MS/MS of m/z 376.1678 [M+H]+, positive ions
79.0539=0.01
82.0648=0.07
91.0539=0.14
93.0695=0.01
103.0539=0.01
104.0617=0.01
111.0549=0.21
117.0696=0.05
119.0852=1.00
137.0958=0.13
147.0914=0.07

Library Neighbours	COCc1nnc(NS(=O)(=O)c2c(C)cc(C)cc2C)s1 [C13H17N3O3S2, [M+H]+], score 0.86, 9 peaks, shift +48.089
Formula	C19H25N3O3S
Precursor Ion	C19H26N3O3S+
Fragments	147.0914 C9H11N2+, 119.0852 C9H11+, 117.0696 C9H9+, 111.0549 C5H7N2O+, 82.0648 C5H8N+
Smiles	Cc1cnc(OC2CCN(S(=O)(=O)c3c(C)cc(C)cc3C)CC2)nc1
Instrument	Orbitrap ID-X
Collision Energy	NCE 60
